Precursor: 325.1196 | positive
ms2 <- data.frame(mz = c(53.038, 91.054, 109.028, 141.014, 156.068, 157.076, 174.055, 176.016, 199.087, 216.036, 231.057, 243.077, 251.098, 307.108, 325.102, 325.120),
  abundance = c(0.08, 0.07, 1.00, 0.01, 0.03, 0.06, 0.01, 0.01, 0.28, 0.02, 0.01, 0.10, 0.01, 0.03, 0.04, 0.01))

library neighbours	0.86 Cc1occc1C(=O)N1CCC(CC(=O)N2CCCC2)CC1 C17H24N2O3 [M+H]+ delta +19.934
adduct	[M+H]+
formula	C18H16N2O4
precursor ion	C18H17N2O4+
fragments	243.077 C13H11N2O3+; 199.087 C12H11N2O+; 157.076 C10H9N2+; 109.028 C6H5O2+; 53.038 C4H5+
rdbe	12
smiles	o1c(C)ccc1C(=O)Nc1ccccc1NC(=O)c1ccc(C)o1
instrument	Orbitrap ID-X
collision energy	NCE 20/30/60 merged
